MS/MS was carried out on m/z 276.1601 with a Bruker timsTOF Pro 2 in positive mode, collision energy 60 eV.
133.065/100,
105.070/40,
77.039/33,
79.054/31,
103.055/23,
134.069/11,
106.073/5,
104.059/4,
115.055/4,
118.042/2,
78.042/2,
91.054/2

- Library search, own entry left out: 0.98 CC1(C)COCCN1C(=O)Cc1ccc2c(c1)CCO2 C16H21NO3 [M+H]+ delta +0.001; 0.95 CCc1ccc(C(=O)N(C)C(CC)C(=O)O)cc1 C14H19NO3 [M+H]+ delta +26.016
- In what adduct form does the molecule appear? [M+H]+
- Formula: C16H21NO3
- Can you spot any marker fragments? 91.054 = benzyl/tropylium, 77.039 = phenyl
- Annotated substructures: amide; benzene ring; morpholine
- Deduced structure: CC1CN(C(=O)Cc2ccc3c(c2)CCO3)C(C)CO1
